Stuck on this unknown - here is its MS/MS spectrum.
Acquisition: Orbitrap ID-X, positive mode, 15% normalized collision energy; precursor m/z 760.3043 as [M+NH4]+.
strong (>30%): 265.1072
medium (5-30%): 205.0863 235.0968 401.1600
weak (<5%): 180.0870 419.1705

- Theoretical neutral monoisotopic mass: 742.2684
- Which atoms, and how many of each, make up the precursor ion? C34H50NO18+
- Give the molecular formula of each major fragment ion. 401.1600 C22H25O7+, 265.1072 C14H17O5+, 205.0863 C12H13O3+
- Propose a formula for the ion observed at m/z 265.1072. C14H17O5+
- Precursor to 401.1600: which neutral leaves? C12H25NO11
- Anyone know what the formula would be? C34H46O18
- Rings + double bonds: 12
- What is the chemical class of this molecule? Lignans, neolignans and related compounds > Lignan glycosides
- Biosynthetic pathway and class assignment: Shikimates and Phenylpropanoids > Lignans > Furofuranoid lignans
- What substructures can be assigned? alcohol; methoxy; glycoside; benzene ring
- Assigned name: Liriodendrin
- Propose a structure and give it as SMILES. COc1cc(C2OCC3C(c4cc(OC)c(OC5OC(CO)C(O)C(O)C5O)c(OC)c4)OCC23)cc(OC)c1OC1OC(CO)C(O)C(O)C1O
